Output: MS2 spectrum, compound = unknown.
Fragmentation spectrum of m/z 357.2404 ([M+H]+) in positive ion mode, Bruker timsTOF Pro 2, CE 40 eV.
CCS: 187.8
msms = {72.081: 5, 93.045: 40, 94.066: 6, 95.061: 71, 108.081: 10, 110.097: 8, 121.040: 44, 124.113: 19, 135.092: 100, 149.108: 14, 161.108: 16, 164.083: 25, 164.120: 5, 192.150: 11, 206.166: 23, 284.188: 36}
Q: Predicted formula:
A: C19H28N6O
Q: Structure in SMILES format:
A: CCN1CCCC(CN(C)C(=O)c2cnc(C)cn2)C1c1cnn(C)c1
